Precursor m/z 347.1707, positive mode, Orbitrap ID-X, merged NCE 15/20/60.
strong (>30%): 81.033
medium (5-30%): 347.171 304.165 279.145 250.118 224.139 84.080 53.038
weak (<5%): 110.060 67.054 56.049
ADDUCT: [M+H]+
FORMULA: C17H22N4O4
DIAGNOSTIC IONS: 84.080 = tetrahydropyridinium (piperidine type)
NAME: 3-[(3-CYCLOPROPYL-1,2,4-OXADIAZOL-5-YL)METHOXY]-N-[(FURAN-2-YL)METHYL]PIPERIDINE-1-CARBOXAMIDE
SMILES: O=C(NCc1ccco1)N1CCCC(OCc2nc(C3CC3)no2)C1
